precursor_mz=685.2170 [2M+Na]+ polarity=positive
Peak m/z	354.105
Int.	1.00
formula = C14H16F3N3O3
instrument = Bruker timsTOF Pro 2
collision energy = 20 eV
ccs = 232.3
